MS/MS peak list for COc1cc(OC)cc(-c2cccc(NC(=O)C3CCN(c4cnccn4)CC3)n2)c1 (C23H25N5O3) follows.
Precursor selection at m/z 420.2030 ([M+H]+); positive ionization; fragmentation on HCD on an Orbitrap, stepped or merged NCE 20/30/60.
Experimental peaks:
55.054:3%,
96.056:2%,
97.040:2%,
108.056:60%,
134.071:14%,
162.103:32%,
172.087:4%,
190.097:100%,
216.090:8%,
231.113:13%,
420.202:35%
